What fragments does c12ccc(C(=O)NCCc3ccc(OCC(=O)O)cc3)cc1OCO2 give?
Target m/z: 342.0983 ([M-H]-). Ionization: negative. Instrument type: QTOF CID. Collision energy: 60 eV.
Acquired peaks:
Abundant: 91.019 [C6H3O-], 93.034 [C6H5O-], 121.030 [C7H5O2-], 164.035 [C8H6NO3-]. Less abundant: 103.054 [C8H7-], 106.043 [C7H6O-], 119.051 [C8H7O-], 134.024 [C7H4NO2-], 146.027 [C8H4NO2-], 148.041 [C8H6NO2-], 152.037 [C7H6NO3-], 176.033, 210.069, 239.074 [C15H11O3-]. Low abundance: 90.032, 107.050 [C7H7O-], 109.028 [C6H5O2-], 120.020 [C7H4O2-].
